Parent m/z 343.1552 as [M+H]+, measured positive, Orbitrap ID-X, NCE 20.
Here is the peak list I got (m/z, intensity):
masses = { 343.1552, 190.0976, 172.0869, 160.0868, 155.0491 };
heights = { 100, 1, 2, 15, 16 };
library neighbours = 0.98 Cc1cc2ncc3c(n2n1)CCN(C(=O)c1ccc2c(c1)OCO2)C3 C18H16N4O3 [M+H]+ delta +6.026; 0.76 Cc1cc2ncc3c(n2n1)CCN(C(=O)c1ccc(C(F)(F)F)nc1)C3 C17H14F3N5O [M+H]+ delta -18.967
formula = C21H18N4O
fragments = 160.0868 C9H10N3+; 155.0491 C11H7O+
groups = amide, benzene ring, pyrazole, pyrimidine
smiles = Cc1cc2ncc3c(n2n1)CCN(C(=O)c1cccc2ccccc12)C3
